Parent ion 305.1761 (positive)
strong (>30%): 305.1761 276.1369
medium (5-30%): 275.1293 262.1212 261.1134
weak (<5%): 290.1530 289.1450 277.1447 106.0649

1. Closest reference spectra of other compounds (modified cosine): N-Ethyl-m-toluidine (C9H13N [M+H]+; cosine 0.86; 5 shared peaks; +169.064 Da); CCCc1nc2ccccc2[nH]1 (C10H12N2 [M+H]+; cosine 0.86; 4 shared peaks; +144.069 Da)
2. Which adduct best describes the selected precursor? [M+H]+
3. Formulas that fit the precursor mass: C19H20N4 (+0.1 ppm), C15H25FO5 (+0.7 ppm), C16H29FS2 (-2.1 ppm); 9 CHNOPSFCl formulas within 5 ppm
4. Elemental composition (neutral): C19H20N4
5. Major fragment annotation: 289.1450 C18H17N4+, 276.1369 C17H16N4+, 275.1293 C17H15N4+, 262.1212 C16H14N4+, 261.1134 C16H13N4+
6. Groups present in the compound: benzene ring; imidazole
7. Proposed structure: CCCc1nc2c(C)cc(-c3nc4ccccc4n3C)cc2[nH]1
8. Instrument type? Orbitrap ID-X
9. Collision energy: NCE 60%
